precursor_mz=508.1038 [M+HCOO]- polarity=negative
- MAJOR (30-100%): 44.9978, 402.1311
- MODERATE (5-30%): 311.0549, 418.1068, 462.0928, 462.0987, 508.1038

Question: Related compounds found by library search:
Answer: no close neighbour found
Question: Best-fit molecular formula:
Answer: C24H19BFNO5S
Question: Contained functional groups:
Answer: imide; thioether; benzene ring; aryl fluoride
Question: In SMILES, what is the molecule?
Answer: O=C1SC(=Cc2ccc(OCc3cccc(B(O)O)c3)cc2)C(=O)N1Cc1ccc(F)cc1
Question: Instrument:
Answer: Orbitrap ID-X
Question: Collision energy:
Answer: NCE 15%
